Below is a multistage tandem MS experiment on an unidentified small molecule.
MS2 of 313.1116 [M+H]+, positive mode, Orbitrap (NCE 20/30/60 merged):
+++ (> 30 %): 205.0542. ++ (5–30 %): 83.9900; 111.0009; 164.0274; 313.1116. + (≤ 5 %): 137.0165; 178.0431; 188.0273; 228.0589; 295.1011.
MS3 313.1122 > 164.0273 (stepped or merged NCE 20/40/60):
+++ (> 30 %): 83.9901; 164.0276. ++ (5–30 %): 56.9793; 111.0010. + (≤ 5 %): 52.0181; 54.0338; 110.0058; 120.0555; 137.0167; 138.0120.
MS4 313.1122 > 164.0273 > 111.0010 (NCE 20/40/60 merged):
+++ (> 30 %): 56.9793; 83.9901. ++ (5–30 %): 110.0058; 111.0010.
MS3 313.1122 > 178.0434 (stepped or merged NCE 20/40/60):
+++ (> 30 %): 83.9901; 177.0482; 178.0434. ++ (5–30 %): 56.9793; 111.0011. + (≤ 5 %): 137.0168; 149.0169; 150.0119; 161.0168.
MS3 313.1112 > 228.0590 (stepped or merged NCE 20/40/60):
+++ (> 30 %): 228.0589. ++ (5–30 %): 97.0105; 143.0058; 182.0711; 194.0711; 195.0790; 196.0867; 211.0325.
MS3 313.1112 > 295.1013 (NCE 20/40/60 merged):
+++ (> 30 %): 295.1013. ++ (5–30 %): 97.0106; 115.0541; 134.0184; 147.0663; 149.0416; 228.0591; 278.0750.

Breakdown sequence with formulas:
C16H17N4OS+ -(H2O)-> C16H15N4S+
{"formula": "C16H16N4OS", "smiles": "COc1ccc(Sc2nccnc2-n2nc(C)cc2C)cc1"}
